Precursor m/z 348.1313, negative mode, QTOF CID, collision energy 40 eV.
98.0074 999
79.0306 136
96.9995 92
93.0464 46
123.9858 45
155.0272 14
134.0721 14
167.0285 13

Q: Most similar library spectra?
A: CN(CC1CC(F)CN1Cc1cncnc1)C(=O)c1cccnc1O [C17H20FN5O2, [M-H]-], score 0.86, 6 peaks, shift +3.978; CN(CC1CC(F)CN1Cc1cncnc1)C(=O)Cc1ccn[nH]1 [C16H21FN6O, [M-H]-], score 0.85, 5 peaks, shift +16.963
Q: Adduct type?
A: [M-H]-
Q: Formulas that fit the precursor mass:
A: C11H15F4N9 (-0.2 ppm), C16H20FN5OS (+3.8 ppm), C17H23ClF3NO (-9.9 ppm); 63 CHNOPSFCl formulas within 10 ppm
Q: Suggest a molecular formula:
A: C16H20FN5OS
Q: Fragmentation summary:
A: 98.0074 C4H4NS-, 96.9995 C4H3NS-, 79.0306 C4H3N2-
Q: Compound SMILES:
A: CN(CC1CC(F)CN1Cc1cncnc1)C(=O)Nc1ccsc1
